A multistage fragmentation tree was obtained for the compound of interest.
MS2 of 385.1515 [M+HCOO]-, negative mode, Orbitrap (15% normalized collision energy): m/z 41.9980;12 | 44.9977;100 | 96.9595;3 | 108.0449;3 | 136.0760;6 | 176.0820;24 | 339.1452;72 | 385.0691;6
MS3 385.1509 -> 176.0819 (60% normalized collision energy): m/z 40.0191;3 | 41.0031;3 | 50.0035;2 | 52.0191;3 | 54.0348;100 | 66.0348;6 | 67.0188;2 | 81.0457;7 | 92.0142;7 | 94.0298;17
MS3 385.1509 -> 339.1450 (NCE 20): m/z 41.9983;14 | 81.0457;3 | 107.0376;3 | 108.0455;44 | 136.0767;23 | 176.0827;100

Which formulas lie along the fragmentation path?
C19H21N4O5- -(C10H11NO4)-> C9H10N3O-
C19H21N4O5- -(CH2O2)-> C18H19N4O3-
FORMULA: C18H20N4O3
SMILES: CCOc1ccccc1NC(=O)NCc1ccc(-c2ccnn2C)o1
